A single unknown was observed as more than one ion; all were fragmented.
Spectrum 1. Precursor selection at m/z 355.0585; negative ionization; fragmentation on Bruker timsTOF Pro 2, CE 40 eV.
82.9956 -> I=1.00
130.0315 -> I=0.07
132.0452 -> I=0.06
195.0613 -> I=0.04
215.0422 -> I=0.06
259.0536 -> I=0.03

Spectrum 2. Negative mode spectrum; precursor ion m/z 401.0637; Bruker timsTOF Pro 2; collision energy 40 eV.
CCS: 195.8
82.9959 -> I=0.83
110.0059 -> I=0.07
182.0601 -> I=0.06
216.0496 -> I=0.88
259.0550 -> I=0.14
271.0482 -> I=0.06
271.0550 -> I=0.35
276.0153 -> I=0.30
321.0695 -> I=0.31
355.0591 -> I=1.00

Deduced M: 356.0658 from 355.0585 as [M-H]-; 356.0655 from 401.0637 as [M+HCOO]-.
Question: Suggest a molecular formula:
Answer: C18H16N2O2S2
Question: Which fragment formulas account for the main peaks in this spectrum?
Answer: from the [M-H]- precursor, 215.0422 C12H9NOS-; 132.0452 C8H6NO-; 82.9956 C4H3S-
Question: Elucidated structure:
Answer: O=C(NCc1cccs1)c1cccc(C(=O)NCc2cccs2)c1
